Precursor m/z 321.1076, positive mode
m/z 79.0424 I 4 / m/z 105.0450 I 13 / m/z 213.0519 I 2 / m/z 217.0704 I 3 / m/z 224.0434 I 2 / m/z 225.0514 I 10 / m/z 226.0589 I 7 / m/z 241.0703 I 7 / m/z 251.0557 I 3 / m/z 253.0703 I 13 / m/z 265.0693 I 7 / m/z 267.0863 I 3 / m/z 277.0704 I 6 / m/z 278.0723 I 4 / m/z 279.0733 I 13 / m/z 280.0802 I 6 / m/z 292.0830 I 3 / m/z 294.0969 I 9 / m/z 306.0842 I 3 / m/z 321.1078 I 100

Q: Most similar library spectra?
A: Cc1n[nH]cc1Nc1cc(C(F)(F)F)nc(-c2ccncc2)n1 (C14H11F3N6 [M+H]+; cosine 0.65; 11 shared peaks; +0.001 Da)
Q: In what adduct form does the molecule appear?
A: [M+H]+
Q: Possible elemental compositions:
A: C14H11F3N6 (+1.9 ppm), C8H14ClFN10O (-6.7 ppm), C14H25O2PS2 (-9.5 ppm), C21H17FS (-9.9 ppm); 69 CHNOPSFCl formulas within 10 ppm
Q: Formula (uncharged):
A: C14H11F3N6
Q: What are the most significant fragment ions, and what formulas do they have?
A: 306.0842 C13H9F3N6+, 241.0703 C10H8F3N4+, 226.0589 C10H7F3N3+, 225.0514 C10H6F3N3+
Q: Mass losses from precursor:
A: CH3 (a methyl radical) to 306.0842
Q: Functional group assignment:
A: pyridine, pyrazole, pyrimidine, trifluoromethyl
Q: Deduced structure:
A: n1c(C(F)(F)F)cc(Nc2cnn(C)c2)nc1-c1ccncc1
Q: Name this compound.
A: N-(1-methyl-1H-pyrazol-4-yl)-2-(pyridin-4-yl)-6-(trifluoromethyl)pyrimidin-4-amine
Q: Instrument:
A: Bruker timsTOF Pro 2
Q: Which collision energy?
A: 40 eV
Q: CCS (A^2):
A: 178.5
